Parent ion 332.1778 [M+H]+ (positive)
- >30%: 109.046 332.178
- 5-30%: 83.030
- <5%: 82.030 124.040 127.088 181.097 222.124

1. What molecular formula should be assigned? C18H22FN3O2
2. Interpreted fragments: 181.097 C9H13N2O2+, 124.040 C6H6NO2+, 109.046 C7H6F+
3. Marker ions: 109.046 = fluorobenzyl
4. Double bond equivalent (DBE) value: 9
5. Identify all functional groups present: amide; tertiary amine; benzene ring; aryl fluoride
6. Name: 1-(3,5-dimethyl-1,2-oxazole-4-carbonyl)-4-[(4-fluorophenyl)methyl]-1,4-diazepane
7. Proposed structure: Cc1noc(C)c1C(=O)N1CCCN(Cc2ccc(F)cc2)CC1
8. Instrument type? Bruker timsTOF Pro 2
9. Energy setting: 20/40/60 eV combined
10. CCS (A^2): 175.4
